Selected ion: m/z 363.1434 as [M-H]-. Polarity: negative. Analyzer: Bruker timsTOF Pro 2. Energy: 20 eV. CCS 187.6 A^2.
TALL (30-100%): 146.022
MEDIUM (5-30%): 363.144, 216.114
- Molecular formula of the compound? C18H19F3N4O
- Proposed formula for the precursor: C18H18F3N4O-
- In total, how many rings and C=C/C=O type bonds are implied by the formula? 10
- Compound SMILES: O=C(NC1CCN(Cc2ccncc2)CC1)c1cccnc1C(F)(F)F
